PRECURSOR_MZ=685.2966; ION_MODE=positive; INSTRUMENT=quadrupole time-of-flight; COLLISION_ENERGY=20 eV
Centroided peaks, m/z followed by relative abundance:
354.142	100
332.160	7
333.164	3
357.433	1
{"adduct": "[2M+Na]+", "formula": "C17H21N3O4", "fragments": "354.142 C17H21N3NaO4+"}
